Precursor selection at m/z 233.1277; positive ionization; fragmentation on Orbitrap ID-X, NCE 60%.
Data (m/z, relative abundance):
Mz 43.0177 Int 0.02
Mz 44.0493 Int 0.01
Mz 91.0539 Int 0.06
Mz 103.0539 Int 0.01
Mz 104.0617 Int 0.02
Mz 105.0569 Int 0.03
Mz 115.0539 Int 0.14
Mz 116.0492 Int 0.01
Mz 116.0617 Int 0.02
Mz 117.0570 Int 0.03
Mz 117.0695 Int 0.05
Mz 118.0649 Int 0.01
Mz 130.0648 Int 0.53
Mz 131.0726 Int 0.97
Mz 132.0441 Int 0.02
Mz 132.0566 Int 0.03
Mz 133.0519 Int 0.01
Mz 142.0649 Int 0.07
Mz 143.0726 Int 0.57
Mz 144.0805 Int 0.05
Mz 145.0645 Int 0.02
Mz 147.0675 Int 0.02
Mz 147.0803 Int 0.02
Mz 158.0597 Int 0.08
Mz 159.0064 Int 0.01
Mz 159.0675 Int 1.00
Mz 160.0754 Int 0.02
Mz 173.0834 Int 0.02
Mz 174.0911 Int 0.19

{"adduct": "[M+H]+", "formula": "C13H16N2O2", "precursor_ion": "C13H17N2O2+", "fragments": "174.0911 C11H12NO+; 159.0675 C10H9NO+; 158.0597 C10H8NO+; 143.0726 C10H9N+; 142.0649 C10H8N+; 131.0726 C9H9N+; 130.0648 C9H8N+; 115.0539 C9H7+", "diagnostic_ions": "130.0648 = indolylmethyl (quinolinium)", "np_class": "Alkaloids; Tryptophan alkaloids; Simple indole alkaloids", "smiles": "COc1ccc2[nH]cc(CCNC(C)=O)c2c1", "name": "Melatonin", "reported_from": "Homo sapiens, Trigonella foenum-graecum, among others"}
